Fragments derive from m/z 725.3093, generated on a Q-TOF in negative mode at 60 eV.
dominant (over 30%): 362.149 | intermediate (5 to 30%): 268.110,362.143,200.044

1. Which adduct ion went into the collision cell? [2M-H]-
2. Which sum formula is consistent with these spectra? C21H21N3O3
3. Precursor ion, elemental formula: C42H41N6O6-
4. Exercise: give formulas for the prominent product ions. 362.149 C21H20N3O3-, 268.110 C15H14N3O2-
5. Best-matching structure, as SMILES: O=C(c1ccc2c(c1)[nH]c(=O)n2C1CC1)N1CC(COc2ccccc2)C1
